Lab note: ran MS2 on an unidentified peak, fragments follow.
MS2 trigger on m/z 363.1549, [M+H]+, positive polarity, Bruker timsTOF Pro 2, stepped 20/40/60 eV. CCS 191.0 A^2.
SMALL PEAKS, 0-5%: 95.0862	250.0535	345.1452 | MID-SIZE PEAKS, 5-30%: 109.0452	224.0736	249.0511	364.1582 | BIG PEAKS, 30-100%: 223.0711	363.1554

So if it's [M+H]+, the molecule itself is 363.1549 - 1.0073 = 362.1476 Da.
Formula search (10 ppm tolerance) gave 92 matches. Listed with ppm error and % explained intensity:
C16H24F2N2O3S +0.1 ppm, 91%
C18H28ClFO2S -1.7 ppm, 91%
C19H23FN2O2S +3.3 ppm, 91%
Fragment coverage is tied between C19H23FN2O2S and C16H24F2N2O3S; the assignment is C19H23FN2O2S (+3.3 ppm, RDBE 9).
My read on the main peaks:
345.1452 C19H22FN2OS+, loss of water (H2O)
249.0511 C12H10FN2OS+, loss of C7H14O
223.0711 C11H12FN2S+, loss of C8H12O2
109.0452 C7H6F+, loss of C12H18N2O2S; fluorobenzyl
Assigned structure c1(C)nc(NC(=O)C2CC(C)OC(C)C2)sc1Cc1ccc(F)cc1; molecular formula C19H23FN2O2S.
